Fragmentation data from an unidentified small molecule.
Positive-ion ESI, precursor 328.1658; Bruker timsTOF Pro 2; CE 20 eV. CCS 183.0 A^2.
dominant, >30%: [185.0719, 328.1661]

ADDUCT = [M+H]+
NEUTRAL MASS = 327.1583
PRECURSOR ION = C18H22N3O3+
FRAGMENTS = 185.0719 C11H9N2O+
FORMULA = C18H21N3O3
RDBE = 10
SMILES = COC(=O)C1CCN(C(=O)c2ccc3nc(C)c(C)nc3c2)CC1
